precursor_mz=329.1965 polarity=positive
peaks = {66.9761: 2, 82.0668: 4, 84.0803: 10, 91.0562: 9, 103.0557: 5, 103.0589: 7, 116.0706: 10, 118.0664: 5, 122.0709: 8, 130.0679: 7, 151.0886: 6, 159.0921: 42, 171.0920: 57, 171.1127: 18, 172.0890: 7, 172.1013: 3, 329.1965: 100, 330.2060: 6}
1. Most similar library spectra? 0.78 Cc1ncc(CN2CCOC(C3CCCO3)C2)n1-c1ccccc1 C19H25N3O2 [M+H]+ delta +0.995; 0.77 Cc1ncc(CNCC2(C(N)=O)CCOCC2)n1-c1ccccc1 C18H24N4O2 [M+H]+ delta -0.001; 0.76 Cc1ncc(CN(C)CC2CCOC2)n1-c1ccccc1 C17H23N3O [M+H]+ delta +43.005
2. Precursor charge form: [M+H]+
3. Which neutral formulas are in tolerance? C18H24N4O2 (-2.1 ppm), C11H29N4O5P (+5.1 ppm), C17H29ClN2O2 (-7.7 ppm), C13H30ClFN4S (+8.7 ppm); 30 CHNOPSFCl formulas within 10 ppm
4. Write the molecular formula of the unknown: C18H24N4O2
5. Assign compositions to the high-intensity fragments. 171.1127 C8H15N2O2+; 171.0920 C11H11N2+; 159.0921 C10H11N2+
6. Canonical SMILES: COCC(=O)N1CCN(Cc2cnc(C)n2-c2ccccc2)CC1
7. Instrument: Bruker timsTOF Pro 2
8. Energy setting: stepped 20/40/60 eV
9. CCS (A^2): 183.2
